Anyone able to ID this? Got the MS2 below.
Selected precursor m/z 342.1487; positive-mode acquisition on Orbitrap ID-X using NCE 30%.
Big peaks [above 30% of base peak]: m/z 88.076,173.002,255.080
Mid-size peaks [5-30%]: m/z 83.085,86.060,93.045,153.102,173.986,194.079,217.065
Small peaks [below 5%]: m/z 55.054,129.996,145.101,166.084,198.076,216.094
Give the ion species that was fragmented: [M+H]+. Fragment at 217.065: C8H13N2O3S+. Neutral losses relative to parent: C4H9NO (morpholine) to 255.080. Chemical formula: C15H23N3O4S. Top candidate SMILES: N(C(=O)c1cc(S(=O)(=O)N2CCOCC2)c[nH]1)C1CCCCC1.
